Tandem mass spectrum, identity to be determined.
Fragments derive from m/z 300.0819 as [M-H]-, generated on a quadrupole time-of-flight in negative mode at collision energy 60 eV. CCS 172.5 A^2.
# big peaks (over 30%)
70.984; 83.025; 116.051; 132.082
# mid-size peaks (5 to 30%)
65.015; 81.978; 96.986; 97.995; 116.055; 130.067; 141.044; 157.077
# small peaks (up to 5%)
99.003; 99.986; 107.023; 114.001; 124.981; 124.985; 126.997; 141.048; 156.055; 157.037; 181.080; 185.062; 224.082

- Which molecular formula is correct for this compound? C15H15N3O2S
- SMILES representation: CC(=O)Nc1nc(C(=O)N2c3ccccc3CC2C)cs1
- Which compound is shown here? N-[4-(2-methyl-2,3-dihydro-1H-indole-1-carbonyl)-1,3-thiazol-2-yl]acetamide
